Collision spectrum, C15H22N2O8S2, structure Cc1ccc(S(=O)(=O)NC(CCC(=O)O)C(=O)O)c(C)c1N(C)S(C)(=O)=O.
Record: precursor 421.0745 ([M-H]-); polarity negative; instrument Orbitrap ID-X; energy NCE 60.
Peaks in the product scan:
<pre>
41.9979	0.05 CNO-
54.0342	0.02 C3H4N-
63.9617	0.18 O2S-
78.9851	1.00 CH3O2S-
100.0395	0.23 C4H6NO2-
108.0115	0.46 C2H6NO2S-
128.0707	0.09
166.0734	0.03
212.0735	0.09 C10H14NO2S-
276.0350	0.03
</pre>
